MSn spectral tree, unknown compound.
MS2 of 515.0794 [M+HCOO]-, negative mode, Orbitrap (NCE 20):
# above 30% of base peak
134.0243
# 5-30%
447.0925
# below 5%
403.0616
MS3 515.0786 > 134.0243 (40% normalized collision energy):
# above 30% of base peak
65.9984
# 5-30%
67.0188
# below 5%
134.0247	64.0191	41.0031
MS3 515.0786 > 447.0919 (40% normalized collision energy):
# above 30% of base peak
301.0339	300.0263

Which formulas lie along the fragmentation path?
C21H13F6N4O5- -(C14H9F6N3O3)-> C7H4NO2-
formula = C20H12F6N4O3
name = Ceapin-A7
smiles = c1(-c2cc(C(=O)Nc3cnn(Cc4ccc(C(F)(F)F)cc4C(F)(F)F)c3)no2)ccco1
